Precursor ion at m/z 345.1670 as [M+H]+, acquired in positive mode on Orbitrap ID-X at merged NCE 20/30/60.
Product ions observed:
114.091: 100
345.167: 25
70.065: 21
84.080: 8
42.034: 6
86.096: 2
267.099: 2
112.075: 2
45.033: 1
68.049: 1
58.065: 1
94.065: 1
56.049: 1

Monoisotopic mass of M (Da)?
344.1597
Any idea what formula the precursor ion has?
C16H21N6O3+
Interpreted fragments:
114.091 C6H12NO+, 84.080 C5H10N+, 70.065 C4H8N+, 42.034 C2H4N+
Fragment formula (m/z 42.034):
C2H4N+
What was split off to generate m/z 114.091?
C10H9N5O2
What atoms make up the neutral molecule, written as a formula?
C16H20N6O3
Total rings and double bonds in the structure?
10
Which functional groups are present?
amide, tertiary amine, pyridine, morpholine, pyrazole
Write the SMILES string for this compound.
NC(=O)c1ccc(C(=O)Nc2cnn(CCN3CCOCC3)c2)nc1
